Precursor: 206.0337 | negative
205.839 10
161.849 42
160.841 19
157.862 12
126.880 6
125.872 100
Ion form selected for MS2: [M+Cl]-
From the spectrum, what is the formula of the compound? C6H9N3O3
Precursor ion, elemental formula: C6H9ClN3O3-
Which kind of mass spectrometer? Orbitrap ID-X
Which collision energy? merged NCE 15/20/60
